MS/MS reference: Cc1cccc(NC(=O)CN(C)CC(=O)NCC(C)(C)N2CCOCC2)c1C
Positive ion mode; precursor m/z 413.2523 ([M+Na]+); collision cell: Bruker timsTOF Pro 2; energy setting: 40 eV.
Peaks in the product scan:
142.123 10 C8H16NO+
272.133 15
272.140 15
273.139 11
326.184 100 C17H25N3NaO2+
413.254 38 C21H34N4NaO3+
Collision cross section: 207.1
